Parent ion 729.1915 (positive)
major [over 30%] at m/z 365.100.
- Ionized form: [2M+H]+
- So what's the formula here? C17H20N2O3S2
- MS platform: Bruker timsTOF Pro 2
- Which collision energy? 20 eV
- CCS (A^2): 249.5
